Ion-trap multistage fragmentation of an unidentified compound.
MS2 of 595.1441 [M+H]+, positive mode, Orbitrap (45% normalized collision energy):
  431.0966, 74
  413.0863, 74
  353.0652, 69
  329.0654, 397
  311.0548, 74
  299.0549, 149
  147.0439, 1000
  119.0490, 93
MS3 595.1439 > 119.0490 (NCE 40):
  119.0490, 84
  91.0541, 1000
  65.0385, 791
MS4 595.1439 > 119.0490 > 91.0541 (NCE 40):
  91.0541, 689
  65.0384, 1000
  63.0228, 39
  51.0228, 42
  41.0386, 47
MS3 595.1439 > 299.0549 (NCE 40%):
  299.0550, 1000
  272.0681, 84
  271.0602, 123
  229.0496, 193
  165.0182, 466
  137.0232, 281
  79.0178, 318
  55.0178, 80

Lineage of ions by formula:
C30H27O13+ -(C22H20O12)-> C8H7O+ -(CO)-> C7H7+
C30H27O13+ -(C14H16O7)-> C16H11O6+
1. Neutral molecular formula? C30H26O13
2. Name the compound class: Phenylpropanoids and polyketides / Flavonoids
3. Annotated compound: Orientin-2''-O-p-trans-coumarate
4. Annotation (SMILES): O=C(C=Cc1ccc(O)cc1)OC1C(c2c(O)cc(O)c3c(=O)cc(-c4ccc(O)c(O)c4)oc23)OC(CO)C(O)C1O
